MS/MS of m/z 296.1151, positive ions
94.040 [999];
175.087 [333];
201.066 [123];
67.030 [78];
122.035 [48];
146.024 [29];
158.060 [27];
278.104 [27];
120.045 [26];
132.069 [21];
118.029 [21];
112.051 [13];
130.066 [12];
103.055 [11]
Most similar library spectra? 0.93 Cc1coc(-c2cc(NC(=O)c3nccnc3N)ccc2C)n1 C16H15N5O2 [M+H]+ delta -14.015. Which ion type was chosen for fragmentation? [M+H]+. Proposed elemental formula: C15H13N5O2. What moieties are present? amide; benzene ring. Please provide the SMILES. Cc1cnc(-c2cccc(NC(=O)c3nccnc3N)c2)o1. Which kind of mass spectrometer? Bruker timsTOF Pro 2. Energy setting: 40 eV. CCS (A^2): 173.6.
